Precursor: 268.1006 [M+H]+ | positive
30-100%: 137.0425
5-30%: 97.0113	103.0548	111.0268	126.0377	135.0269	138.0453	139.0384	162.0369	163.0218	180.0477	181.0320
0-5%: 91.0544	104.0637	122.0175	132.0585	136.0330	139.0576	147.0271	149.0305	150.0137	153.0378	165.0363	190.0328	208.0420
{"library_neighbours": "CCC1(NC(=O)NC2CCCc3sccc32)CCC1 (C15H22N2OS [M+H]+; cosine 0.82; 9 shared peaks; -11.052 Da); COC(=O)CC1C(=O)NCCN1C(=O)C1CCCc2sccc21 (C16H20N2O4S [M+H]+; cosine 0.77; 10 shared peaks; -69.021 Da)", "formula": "C13H17NO3S", "fragments": "181.0320 C9H9O2S+; 180.0477 C9H10NOS+; 163.0218 C9H7OS+; 137.0425 C8H9S+; 135.0269 C8H7S+; 126.0377 C6H8NS+; 111.0268 C6H7S+; 97.0113 C5H5S+", "smiles": "Cc1ccc(C2C(C(=O)O)CC(=O)N2C(C)C)s1", "instrument": "Bruker timsTOF Pro 2", "collision_energy": "40 eV", "ccs": "158.4"}
